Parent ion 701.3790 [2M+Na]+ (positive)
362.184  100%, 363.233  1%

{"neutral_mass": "339.1947", "formula": "C20H25N3O2", "fragments": "362.184 C20H25N3NaO2+", "instrument": "Bruker timsTOF Pro 2", "collision_energy": "40 eV", "ccs": "263.1"}
